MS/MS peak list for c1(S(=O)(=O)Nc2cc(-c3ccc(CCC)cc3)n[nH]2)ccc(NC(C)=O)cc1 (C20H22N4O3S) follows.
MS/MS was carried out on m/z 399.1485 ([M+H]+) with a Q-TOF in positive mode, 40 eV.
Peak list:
134.061 180 C8H8NO+
136.076 274 C8H10NO+
145.102 361
146.072 172
172.087 999 C10H10N3+
172.112 139
173.100 169
200.119 233 C12H14N3+
201.127 681
248.107 234
291.161 283
333.172 201
